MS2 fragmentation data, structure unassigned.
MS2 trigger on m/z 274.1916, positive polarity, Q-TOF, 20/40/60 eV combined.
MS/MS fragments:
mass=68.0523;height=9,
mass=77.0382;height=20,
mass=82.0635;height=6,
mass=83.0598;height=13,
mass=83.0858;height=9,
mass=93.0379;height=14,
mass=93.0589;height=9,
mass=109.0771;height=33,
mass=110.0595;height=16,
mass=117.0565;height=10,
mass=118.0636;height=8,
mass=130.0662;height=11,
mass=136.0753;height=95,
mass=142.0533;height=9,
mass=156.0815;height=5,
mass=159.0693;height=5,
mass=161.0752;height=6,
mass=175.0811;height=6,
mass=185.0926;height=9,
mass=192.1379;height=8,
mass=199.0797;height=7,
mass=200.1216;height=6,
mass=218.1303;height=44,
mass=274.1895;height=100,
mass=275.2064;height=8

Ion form [M+H]+; neutral M computed as 274.1916 - 1.0073 = 273.1843.
Got 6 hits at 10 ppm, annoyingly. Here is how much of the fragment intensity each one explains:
C16H23N3O +0.8 ppm, 80%
C14H28NO2P -5.3 ppm, 34%
C9H20FN9 +6.4 ppm, 74%
Fragment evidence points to C16H23N3O; deviation +0.8 ppm, 7 rings plus double bonds.
Interpreting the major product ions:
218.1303 C12H16N3O+, loss of C4H8
136.0753 C8H10NO+, loss of C8H14N2
130.0662 C9H8N+, loss of C7H16N2O
117.0565 C8H7N+, loss of C8H17N2O
110.0595 C6H8NO+, loss of C10H16N2
109.0771 C6H9N2+, loss of C10H15NO
93.0589 C6H7N+, loss of C10H17N2O
83.0598 C4H7N2+, loss of C12H17NO
77.0382 C6H5+, loss of C10H19N3O; phenyl
Annotated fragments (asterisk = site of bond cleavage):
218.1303 *Oc1cccc(NC(C)c2cnn(C)c2)c1
117.0565 *c1cccc(NC(*)C)c1
110.0595 *Nc1cccc(O*)c1
109.0771 *C(C)c1cnn(C)c1
Thus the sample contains 3-(butan-2-yloxy)-N-[1-(1-methyl-1H-pyrazol-4-yl)ethyl]aniline (C16H23N3O), drawn as CCC(C)Oc1cccc(NC(C)c2cnn(C)c2)c1.
